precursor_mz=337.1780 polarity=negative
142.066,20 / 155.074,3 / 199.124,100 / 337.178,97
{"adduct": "[M-H]-", "neutral_mass": "338.1855", "candidate_formulas": "C18H22N6O (-0.7 ppm), C23H24F2 (+2.0 ppm), C17H26F4O2 (-4.8 ppm), C12H27ClN6O3 (+5.8 ppm), C17H29ClF2O2 (+8.5 ppm); 34 CHNOPSFCl formulas within 10 ppm", "formula": "C18H22N6O", "name": "4-(1H-indol-3-yl)-N-[(1-methyl-1H-1,2,4-triazol-3-yl)methyl]piperidine-1-carboxamide", "smiles": "Cn1cnc(CNC(=O)N2CCC(c3c[nH]c4ccccc34)CC2)n1", "instrument": "Bruker timsTOF Pro 2", "collision_energy": "stepped 20/40/60 eV", "ccs": "176.0"}
